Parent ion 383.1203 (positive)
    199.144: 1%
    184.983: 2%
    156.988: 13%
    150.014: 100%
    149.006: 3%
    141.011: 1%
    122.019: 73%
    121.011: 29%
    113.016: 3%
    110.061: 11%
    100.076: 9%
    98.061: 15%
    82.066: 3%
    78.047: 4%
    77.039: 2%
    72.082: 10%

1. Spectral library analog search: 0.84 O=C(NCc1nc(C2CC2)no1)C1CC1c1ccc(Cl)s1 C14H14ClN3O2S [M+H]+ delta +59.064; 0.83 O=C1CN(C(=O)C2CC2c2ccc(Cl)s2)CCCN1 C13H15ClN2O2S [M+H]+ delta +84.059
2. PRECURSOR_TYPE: [M+H]+
3. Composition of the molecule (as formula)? C18H23ClN2O3S
4. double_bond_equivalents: 8
5. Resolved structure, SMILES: O=C(C1CC1c1ccc(Cl)s1)N1CCCC(O)(C(=O)N2CCCC2)C1
6. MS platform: Bruker timsTOF Pro 2
7. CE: 60 eV
8. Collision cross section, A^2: 193.3
